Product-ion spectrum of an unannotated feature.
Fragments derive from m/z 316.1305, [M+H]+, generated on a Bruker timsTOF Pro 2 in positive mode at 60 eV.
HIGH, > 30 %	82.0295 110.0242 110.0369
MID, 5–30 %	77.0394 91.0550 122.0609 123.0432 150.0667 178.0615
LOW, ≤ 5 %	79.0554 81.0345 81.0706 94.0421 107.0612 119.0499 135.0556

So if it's [M+H]+, the molecule itself is 316.1305 - 1.0073 = 315.1232 Da.
43 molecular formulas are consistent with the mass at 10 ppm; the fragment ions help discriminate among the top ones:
C13H18FN3O5 +0.6 ppm, 100%
C9H17N9O2S +2.0 ppm, 100%
C16H17N3O4 +4.2 ppm, 100%
C13H21N3O4S -6.5 ppm, 100%
Tied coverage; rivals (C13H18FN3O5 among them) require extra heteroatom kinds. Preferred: C16H17N3O4, +4.2 ppm, RDBE 10.
How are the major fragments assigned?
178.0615 C8H8N3O2+, loss of C8H10O2
110.0369 C4H4N3O+, loss of C12H14O3
91.0550 C7H7+, loss of C9H11N3O4
82.0295 C4H4NO+, loss of C12H14N2O3
77.0394 C6H5+, loss of C10H13N3O4; phenyl
These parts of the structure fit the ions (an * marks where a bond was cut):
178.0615 *C(C)c1nnc(-c2ocnc2C)o1
82.0295 *c1ocnc1C
77.0394 *c1ccc(*)cc1
The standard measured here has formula C16H17N3O4 and structure CCOc1ccc(OC(C)c2nnc(-c3ocnc3C)o2)cc1.
